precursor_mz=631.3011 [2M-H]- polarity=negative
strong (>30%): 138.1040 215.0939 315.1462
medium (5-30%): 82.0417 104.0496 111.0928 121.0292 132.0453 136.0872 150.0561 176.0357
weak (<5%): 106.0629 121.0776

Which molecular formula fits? C16H20N4O3
SMILES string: CC(C)Cn1cc(NC(=O)NCc2ccc(C(=O)O)cc2)cn1
Instrument: Bruker timsTOF Pro 2
Which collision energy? 60 eV
CCS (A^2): 240.6
